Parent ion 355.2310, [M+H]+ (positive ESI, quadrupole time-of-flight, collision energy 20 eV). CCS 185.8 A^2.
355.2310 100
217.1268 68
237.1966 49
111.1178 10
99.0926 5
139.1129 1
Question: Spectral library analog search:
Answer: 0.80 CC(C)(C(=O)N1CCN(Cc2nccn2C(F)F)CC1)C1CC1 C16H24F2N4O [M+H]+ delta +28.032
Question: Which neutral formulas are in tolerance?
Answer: C18H28F2N4O (+1.7 ppm), C21H27FN4 (+4.9 ppm), C18H33F3OS (+9.3 ppm); 30 CHNOPSFCl formulas within 10 ppm
Question: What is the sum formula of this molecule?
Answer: C18H28F2N4O
Question: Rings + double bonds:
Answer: 6
Question: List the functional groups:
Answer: amide; tertiary amine; piperazine; imidazole
Question: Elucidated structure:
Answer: CC1(C)CCCCC1C(=O)N1CCN(Cc2nccn2C(F)F)CC1
Question: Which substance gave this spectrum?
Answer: 1-{[1-(difluoromethyl)-1H-imidazol-2-yl]methyl}-4-(2,2-dimethylcyclohexanecarbonyl)piperazine
